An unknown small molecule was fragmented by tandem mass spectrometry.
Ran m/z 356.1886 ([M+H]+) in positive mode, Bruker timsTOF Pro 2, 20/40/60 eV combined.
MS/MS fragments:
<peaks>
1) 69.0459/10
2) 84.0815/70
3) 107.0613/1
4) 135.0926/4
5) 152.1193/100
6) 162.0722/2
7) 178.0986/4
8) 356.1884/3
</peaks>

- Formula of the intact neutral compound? C19H22FN5O
- Assigned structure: Fc1ccc2c(CCNC(=O)N3CCCCC3c3ncc[nH]3)c[nH]c2c1
